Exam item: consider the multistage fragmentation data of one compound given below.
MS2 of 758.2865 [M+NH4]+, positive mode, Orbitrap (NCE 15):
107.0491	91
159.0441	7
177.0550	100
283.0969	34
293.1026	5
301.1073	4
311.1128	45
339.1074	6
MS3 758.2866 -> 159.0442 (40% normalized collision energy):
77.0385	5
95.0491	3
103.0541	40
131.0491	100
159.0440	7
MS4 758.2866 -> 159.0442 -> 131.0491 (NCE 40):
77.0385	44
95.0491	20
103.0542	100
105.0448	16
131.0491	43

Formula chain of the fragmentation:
C34H48NO18+ -(C24H41NO16)-> C10H7O2+ -(CO)-> C9H7O+
formula: C34H44O18
class: Organic oxygen compounds > Organooxygen compounds > Carbohydrates and carbohydrate conjugates
smiles: COc1cc(C=CC(=O)OC(C)(C)C(OC2OC(CO)C(O)C(O)C2O)C(=O)OCc2ccc(OC3OC(CO)C(O)C(O)C3O)cc2)ccc1O
